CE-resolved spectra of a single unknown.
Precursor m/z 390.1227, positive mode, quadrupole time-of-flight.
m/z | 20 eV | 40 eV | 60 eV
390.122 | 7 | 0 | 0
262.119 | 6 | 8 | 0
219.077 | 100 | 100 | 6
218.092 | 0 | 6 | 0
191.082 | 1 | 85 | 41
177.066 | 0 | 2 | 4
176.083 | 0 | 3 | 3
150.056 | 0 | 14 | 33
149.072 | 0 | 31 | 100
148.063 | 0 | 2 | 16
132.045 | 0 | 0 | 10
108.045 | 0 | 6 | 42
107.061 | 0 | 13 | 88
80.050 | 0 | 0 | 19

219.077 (C11H11N2O3+) rules the low-energy spectrum, and 149.072 (C8H9N2O+) rules the high-energy one.
Adduct: [M+H]+
Fragments: 219.077 C11H11N2O3+; 191.082 C10H11N2O2+; 149.072 C8H9N2O+
Formula: C19H20ClN3O4
Smiles: C(C)(=O)Nc1cc(NC(C)=O)cc(C(=O)NCCOc2ccc(Cl)cc2)c1
Name: N-[2-(4-chlorophenoxy)ethyl]-3,5-diacetamidobenzamide
